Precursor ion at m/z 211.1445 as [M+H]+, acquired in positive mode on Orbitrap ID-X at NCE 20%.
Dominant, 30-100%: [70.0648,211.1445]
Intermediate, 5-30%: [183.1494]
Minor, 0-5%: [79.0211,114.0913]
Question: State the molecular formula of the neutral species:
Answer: C11H18N2O2
Question: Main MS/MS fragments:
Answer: 183.1494 C10H19N2O+, 114.0913 C6H12NO+, 70.0648 C4H8N+
Question: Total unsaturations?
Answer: 4
Question: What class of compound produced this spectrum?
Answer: Carboxylic acids and derivatives / Amino acids, peptides, and analogues
Question: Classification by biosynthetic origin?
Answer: Amino acids and Peptides / Small peptides / Dipeptides
Question: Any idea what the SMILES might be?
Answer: C1CC2C(=O)NC(CC(C)C)C(=O)N2C1
